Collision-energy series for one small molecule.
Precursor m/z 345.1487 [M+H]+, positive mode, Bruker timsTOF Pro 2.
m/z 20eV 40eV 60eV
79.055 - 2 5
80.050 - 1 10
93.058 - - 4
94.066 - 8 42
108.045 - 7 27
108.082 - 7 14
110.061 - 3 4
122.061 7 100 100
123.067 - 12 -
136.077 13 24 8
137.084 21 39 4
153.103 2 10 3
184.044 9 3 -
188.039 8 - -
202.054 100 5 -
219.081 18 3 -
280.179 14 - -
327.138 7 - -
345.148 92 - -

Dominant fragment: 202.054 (C8H12NO3S+) at low energy, 122.061 (C7H8NO+) at high energy.
FRAGMENTS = 280.179 C15H24N2O3+; 219.081 C8H15N2O3S+; 202.054 C8H12NO3S+; 153.103 C8H13N2O+; 137.084 C8H11NO+; 136.077 C8H10NO+; 122.061 C7H8NO+; 108.082 C7H10N+
FORMULA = C15H24N2O5S
SMILES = CNC(=O)C1CCS(=O)(=O)C12CN(C(=O)C1(O)CC(C)(C)C1)C2
